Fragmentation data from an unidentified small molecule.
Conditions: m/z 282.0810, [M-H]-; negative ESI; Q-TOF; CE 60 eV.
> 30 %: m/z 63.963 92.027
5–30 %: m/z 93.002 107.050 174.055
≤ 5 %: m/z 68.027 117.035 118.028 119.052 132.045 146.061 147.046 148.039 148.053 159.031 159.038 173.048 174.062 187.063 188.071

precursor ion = C13H16NO4S-
fragments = 174.055 C10H8NO2-; 92.027 C6H4O-; 63.963 O2S-
formula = C13H17NO4S
smiles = COc1cccc(C(=O)NC2CCS(=O)(=O)C2C)c1
name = 3-methoxy-N-[(2S,3S)-2-methyl-1,1-dioxo-1lambda6-thiolan-3-yl]benzamide
